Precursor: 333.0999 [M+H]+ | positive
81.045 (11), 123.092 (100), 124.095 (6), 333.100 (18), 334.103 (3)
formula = C13H15F3N4OS
smiles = Cc1nc(C(F)(F)F)sc1C(=O)NCc1ccn(C(C)C)n1
instrument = Bruker timsTOF Pro 2
collision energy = 20 eV
ccs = 175.7
